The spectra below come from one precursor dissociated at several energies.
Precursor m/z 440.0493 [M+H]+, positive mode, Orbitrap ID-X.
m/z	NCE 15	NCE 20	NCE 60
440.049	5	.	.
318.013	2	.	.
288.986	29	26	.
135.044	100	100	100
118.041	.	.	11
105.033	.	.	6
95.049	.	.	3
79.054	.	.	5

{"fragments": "288.986 C14H10BrO2+; 135.044 C8H7O2+; 118.041 C8H6O+", "formula": "C22H18BrNO4", "smiles": "N(Cc1ccc2c(c1)OCO2)C(=O)c1ccc(COc2ccc(Br)cc2)cc1"}
